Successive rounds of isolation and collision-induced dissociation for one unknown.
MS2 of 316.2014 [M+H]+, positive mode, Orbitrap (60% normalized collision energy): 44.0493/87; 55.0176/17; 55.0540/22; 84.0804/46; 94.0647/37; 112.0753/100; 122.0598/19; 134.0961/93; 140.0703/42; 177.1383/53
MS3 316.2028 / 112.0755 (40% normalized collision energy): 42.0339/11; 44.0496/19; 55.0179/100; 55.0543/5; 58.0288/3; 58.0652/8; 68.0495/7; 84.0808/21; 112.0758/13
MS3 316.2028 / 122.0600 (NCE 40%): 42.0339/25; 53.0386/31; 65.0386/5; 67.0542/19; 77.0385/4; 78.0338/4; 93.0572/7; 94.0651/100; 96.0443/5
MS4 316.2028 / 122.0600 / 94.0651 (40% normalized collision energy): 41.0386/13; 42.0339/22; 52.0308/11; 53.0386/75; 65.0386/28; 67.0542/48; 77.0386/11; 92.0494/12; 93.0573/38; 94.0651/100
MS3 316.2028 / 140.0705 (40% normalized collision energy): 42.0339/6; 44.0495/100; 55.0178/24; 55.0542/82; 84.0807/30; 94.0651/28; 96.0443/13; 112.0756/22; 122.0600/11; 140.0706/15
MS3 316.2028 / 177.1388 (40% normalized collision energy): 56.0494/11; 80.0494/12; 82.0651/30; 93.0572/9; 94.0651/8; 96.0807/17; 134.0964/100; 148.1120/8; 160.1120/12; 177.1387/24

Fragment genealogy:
C18H26N3O2+, minus C12H16N2O gives C6H10NO+
C18H26N3O2+, minus C11H18N2O gives C7H8NO+, minus CO gives C6H8N+
C18H26N3O2+, minus C11H16N2 gives C7H10NO2+
C18H26N3O2+, minus C7H9NO2 gives C11H17N2+
formula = C18H25N3O2
smiles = CN1CCC(C(=O)N2CCC(Cc3cccnc3)CC2)CC1=O
